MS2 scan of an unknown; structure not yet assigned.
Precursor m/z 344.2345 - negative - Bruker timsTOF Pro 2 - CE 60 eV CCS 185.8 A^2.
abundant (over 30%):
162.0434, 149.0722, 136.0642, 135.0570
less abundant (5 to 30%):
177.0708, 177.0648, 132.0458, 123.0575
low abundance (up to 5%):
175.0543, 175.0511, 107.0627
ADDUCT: [M-H]-
PRECURSOR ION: C20H30N3O2-
FRAGMENTS: 162.0434 C8H6N2O2-, 149.0722 C8H9N2O-, 136.0642 C7H8N2O-, 135.0570 C7H7N2O-, 132.0458 C8H6NO-, 123.0575 C6H7N2O-
FORMULA: C20H31N3O2
RDBE: 7
SMILES: Cc1nc(C)c(CCC(=O)N2CCCC2CC2CCCCC2)c(=O)[nH]1
NAME: 5-{3-[2-(cyclohexylmethyl)pyrrolidin-1-yl]-3-oxopropyl}-2,6-dimethyl-3,4-dihydropyrimidin-4-one
